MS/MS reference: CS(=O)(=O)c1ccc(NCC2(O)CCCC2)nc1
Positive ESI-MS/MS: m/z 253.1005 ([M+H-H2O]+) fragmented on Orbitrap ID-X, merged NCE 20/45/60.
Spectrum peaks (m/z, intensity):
Abundant (above 30% of base peak): 81.070 [C6H9+],253.101 [C12H17N2O2S+]. Less abundant (5-30%): 53.038 [C4H5+],79.054 [C6H7+],94.052 [C5H6N2+],106.052 [C6H6N2+],173.038 [C6H9N2O2S+],185.038 [C7H9N2O2S+]. Low abundance (below 5%): 41.038 [C3H5+].
